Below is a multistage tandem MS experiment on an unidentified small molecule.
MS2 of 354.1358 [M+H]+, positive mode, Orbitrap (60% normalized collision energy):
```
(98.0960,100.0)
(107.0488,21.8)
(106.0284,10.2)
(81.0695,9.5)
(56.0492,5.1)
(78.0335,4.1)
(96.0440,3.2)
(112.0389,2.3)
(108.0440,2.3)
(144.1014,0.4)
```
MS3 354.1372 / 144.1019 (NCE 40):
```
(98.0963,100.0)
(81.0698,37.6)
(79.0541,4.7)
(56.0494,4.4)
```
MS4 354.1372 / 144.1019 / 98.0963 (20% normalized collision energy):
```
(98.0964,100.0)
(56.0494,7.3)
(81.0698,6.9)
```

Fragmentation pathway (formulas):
C17H24NO5S+, minus C10H10O3S gives C7H14NO2+, minus CH2O2 gives C6H12N+
Top-ranked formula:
C17H23NO5S
SMILES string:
CCS(=O)(=O)c1ccc(CC(=O)NC2(C(=O)O)CCCCC2)cc1
